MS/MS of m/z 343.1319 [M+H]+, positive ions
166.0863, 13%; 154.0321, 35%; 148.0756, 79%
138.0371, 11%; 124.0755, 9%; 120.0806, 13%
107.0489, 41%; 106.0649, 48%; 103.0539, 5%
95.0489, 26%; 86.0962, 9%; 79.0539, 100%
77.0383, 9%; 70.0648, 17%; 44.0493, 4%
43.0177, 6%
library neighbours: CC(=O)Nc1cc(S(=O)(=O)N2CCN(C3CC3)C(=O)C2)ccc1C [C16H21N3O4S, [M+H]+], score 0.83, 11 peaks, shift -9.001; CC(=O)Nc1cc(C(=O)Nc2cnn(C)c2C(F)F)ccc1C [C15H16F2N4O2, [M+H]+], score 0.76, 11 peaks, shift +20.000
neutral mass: 342.1249
candidate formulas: C18H19ClN4O (-0.3 ppm), C15H22N2O5S (-0.9 ppm), C14H28FO2PS2 (-1.8 ppm), C8H19F5N6OS (-4.4 ppm); 36 CHNOPSFCl formulas within 5 ppm
formula: C15H22N2O5S
precursor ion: C15H23N2O5S+
diagnostic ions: 86.0962 = leucine/isoleucine immonium; 77.0383 = phenyl
smiles: CC(=O)Nc1cc(S(=O)(=O)NC(CC(C)C)C(=O)O)ccc1C
instrument: Orbitrap ID-X
collision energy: NCE 60
